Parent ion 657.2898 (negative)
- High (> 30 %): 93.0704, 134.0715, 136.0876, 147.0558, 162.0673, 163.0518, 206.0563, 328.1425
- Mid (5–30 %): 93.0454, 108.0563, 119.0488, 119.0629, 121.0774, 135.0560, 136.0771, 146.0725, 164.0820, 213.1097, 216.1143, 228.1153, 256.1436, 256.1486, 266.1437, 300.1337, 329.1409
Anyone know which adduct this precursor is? [2M-H]-. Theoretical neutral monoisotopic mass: 329.1488. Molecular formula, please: C16H19N5O3. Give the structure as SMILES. C#CCCC1(CCC(=O)NC2CCCn3nc(C(=O)O)cc32)N=N1. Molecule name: 4-{3-[3-(but-3-yn-1-yl)-3H-diazirin-3-yl]propanamido}-4H,5H,6H,7H-pyrazolo[1,5-a]pyridine-2-carboxylic acid. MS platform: Bruker timsTOF Pro 2. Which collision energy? 40 eV. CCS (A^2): 260.4.
